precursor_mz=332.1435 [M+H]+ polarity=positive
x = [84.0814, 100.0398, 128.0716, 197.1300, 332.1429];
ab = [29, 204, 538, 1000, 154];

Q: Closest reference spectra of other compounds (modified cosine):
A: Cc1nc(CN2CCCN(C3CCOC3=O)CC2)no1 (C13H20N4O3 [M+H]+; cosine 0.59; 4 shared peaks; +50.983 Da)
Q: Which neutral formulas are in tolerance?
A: C25H17N (+0.4 ppm), C12H16F3N7O (-1.9 ppm), C17H21N3O2S (+2.3 ppm); 55 CHNOPSFCl formulas within 10 ppm
Q: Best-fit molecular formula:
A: C17H21N3O2S
Q: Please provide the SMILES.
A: O=C1OCCN1CCCN1CCCC1c1nc2ccccc2s1
Q: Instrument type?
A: Bruker timsTOF Pro 2
Q: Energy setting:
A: stepped 20/40/60 eV
Q: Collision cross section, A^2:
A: 173.7
